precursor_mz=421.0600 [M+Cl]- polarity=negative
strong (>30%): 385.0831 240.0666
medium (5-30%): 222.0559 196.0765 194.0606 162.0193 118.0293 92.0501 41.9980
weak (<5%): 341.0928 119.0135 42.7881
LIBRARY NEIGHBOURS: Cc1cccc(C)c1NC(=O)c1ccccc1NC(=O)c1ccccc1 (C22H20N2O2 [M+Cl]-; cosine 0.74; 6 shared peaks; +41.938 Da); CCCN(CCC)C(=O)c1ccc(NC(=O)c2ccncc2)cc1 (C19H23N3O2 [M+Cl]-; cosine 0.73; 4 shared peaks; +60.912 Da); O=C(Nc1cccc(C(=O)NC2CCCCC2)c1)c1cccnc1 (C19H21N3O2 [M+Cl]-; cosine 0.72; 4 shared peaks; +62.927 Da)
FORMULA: C22H14N2O5
FRAGMENTS: 385.0831 C22H13N2O5-, 240.0666 C14H10NO3-, 222.0559 C14H8NO2-, 196.0765 C13H10NO-, 194.0606 C13H8NO-, 162.0193 C8H4NO3-, 118.0293 C7H4NO-, 92.0501 C6H6N-
NEUTRAL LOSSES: ClH (hydrogen chloride) to 385.0831
SMILES: O=C(O)c1cccc(NC(=O)c2ccc3c(c2)C(=O)N(c2ccccc2)C3=O)c1
NAME: 3-{[(1,3-dioxo-2-phenyl-2,3-dihydro-1H-isoindol-5-yl)carbonyl]amino}benzoic acid
INSTRUMENT: Orbitrap ID-X
COLLISION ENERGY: merged NCE 15/20/60
